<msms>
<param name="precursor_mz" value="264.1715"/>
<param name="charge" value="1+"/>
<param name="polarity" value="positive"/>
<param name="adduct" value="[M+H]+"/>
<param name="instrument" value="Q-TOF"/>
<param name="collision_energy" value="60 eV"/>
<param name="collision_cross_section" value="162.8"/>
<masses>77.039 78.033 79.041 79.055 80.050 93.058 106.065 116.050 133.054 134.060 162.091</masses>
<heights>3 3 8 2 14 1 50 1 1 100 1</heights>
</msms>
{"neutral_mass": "263.1634", "formula": "C14H21N3O2", "fragments": "134.060 C8H8NO+; 106.065 C7H8N+; 80.050 C5H6N+; 79.041 C5H5N+; 78.033 C5H4N+", "groups": "amide; primary amine; pyridine", "smiles": "CCC(N)C(=O)NC1CCCOC1c1ccncc1"}
